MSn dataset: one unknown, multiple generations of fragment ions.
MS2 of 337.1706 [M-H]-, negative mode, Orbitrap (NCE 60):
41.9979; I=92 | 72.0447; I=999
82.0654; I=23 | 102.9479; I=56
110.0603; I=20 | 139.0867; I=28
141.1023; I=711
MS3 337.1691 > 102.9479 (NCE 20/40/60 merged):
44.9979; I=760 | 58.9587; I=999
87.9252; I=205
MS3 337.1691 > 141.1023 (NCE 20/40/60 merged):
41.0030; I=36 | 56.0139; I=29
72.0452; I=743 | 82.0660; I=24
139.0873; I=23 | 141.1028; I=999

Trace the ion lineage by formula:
C16H25N4O2S- -(C9H12N2OS)-> C7H13N2O-
FORMULA: C16H26N4O2S
SMILES: CNC(=O)C1CCCN(C(=O)Nc2sc(C)nc2CC(C)C)C1
